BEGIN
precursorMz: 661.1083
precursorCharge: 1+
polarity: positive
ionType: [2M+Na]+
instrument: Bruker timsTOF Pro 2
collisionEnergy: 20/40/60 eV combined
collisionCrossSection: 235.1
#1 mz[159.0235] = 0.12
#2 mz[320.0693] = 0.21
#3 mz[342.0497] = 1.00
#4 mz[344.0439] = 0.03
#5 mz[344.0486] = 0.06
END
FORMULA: C12H12F3N3O2S
SMILES: Cc1nc(S(=O)(=O)Nc2ccc(C(F)(F)F)cc2)cn1C
